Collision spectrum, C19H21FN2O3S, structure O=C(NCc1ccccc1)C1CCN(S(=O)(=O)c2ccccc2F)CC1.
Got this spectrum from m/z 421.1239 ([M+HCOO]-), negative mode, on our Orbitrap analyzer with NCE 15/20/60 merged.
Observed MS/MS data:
strong (>30%): 44.9977
medium (5-30%): 174.0024 375.1185 [C19H20FN2O3S-]
weak (<5%): 95.0297 [C6H4F-] 153.9962 [C6H4NO2S-] 158.9917 [C6H4FO2S-]
